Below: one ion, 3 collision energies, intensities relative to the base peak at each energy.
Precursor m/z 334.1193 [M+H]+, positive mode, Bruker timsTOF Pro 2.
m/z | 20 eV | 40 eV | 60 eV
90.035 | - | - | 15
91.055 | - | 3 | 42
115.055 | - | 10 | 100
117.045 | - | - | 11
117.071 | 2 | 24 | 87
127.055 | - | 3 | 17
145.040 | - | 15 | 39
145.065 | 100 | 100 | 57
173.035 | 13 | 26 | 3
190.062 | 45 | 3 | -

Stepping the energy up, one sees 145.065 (C10H9O+) lose its lead to 115.055 (C9H7+).
Which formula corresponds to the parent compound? C19H15N3O3. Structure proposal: n1[nH]c2ccccc2c(=O)c1C(=O)NC(C)c1cc2ccccc2o1.
